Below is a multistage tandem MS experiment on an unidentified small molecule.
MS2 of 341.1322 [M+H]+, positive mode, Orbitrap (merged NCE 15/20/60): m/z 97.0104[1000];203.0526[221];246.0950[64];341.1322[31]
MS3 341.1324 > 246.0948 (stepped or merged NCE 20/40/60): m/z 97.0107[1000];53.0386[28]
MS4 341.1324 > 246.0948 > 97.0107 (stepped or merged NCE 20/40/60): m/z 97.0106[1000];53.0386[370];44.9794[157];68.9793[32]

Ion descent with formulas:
C19H21N2O2S+ -(C5H5NO)-> C14H16NOS+ -(C9H11NO)-> C5H5S+
Formula	C19H20N2O2S
Smiles	c1ccc(OCCNCc2ccc(OCc3cccs3)cc2)nc1
